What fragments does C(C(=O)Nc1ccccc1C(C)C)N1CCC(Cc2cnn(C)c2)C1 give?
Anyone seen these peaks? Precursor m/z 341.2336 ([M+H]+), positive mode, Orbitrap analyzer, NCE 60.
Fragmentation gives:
42.034   2
82.065   9
93.057   2
94.065   13
95.060   100
108.080   6
118.065   2
120.068   3
133.076   9
135.091   95
178.134   7
